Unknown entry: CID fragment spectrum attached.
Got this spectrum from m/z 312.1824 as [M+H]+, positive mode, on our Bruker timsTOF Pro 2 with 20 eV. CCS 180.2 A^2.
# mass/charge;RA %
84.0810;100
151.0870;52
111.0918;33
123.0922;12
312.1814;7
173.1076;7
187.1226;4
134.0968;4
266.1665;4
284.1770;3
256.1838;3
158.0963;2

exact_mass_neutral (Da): 311.1746. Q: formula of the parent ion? C17H22N5O+. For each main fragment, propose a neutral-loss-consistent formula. 134.0968 C9H12N+, 84.0810 C5H10N+. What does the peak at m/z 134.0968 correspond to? C9H12N+. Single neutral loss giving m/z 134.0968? C8H10N4O. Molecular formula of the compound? C17H21N5O. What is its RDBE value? 10. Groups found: amide, secondary amine, benzene ring, pyrrolidine. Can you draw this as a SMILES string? CC1Cc2ccccc2N1C(=O)c1cn(CC2CCCN2)nn1.
